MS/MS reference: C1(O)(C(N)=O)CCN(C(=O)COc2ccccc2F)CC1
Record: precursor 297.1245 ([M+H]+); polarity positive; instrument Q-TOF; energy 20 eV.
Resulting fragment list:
m/z 98.060 (11) C5H8NO+ | m/z 109.076 (20) C6H9N2+ | m/z 110.060 (8) C6H8NO+ | m/z 125.040 (5) C7H6FO+ | m/z 127.087 (13) C6H11N2O+ | m/z 138.055 (5) C7H8NO2+ | m/z 143.082 (7) C6H11N2O2+ | m/z 157.098 (12) C7H13N2O2+ | m/z 170.062 (12) C8H9FNO2+ | m/z 252.104 (47) C13H15FNO3+ | m/z 279.114 (6) C14H16FN2O3+ | m/z 297.125 (100) C14H18FN2O4+
CCS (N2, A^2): 165.3
